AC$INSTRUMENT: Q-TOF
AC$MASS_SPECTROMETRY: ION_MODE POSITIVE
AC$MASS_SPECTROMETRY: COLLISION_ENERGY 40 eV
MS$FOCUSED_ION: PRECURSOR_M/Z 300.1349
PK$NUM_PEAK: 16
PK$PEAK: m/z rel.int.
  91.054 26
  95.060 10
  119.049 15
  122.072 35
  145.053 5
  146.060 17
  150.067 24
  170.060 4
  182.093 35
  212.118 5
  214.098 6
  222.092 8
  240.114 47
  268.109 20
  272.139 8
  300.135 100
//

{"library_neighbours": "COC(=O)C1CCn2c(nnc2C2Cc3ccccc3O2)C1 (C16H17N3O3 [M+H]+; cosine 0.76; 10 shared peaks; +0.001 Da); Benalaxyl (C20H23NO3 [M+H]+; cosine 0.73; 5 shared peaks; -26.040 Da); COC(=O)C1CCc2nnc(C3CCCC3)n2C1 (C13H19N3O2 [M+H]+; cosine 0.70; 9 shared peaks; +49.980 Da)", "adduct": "[M+H]+", "neutral_mass": "299.1270", "formula": "C16H17N3O3", "fragments": "272.139 C15H18N3O2+, 268.109 C15H14N3O2+, 240.114 C14H14N3O+, 182.093 C8H12N3O2+, 150.067 C7H8N3O+, 122.072 C6H8N3+, 119.049 C8H7O+, 91.054 C7H7+", "diagnostic_ions": "91.054 = benzyl/tropylium", "smiles": "COC(=O)C1CCc2nnc(C3Cc4ccccc4O3)n2C1", "name": "methyl 3-(2,3-dihydro-1-benzofuran-2-yl)-5H,6H,7H,8H-[1,2,4]triazolo[4,3-a]pyridine-6-carboxylate"}
